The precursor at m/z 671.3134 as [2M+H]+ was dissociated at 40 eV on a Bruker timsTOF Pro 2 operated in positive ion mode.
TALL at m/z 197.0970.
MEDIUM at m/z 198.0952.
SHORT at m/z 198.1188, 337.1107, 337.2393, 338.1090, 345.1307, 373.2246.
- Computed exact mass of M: 335.1521
- PRECURSOR_FORMULA: C42H43N2O6+
- What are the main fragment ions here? 197.0970 C14H13O+
- Which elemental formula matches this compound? C21H21NO3
- RDBE: 12
- Functional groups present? amide; methoxy; benzene ring; furan
- Propose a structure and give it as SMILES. COc1ccc(C(NC(=O)c2cc(C)oc2C)c2ccccc2)cc1
